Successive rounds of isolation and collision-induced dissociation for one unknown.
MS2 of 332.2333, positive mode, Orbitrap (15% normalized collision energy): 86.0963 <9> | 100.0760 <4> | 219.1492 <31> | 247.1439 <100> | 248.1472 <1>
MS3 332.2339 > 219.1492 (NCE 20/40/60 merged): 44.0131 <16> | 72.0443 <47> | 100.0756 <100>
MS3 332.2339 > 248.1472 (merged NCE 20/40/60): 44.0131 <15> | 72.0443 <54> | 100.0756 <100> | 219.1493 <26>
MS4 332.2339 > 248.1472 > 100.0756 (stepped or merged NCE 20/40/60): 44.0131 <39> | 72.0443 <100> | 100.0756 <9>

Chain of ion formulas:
C19H30N3O2+ -(C6H11NO)-> C13H19N2O+
Q: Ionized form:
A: [M+H]+
Q: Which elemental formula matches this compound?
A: C19H29N3O2
Q: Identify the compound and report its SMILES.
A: CCN(CC)C(=O)NC(Cc1ccccc1)C(=O)N1CCCCC1
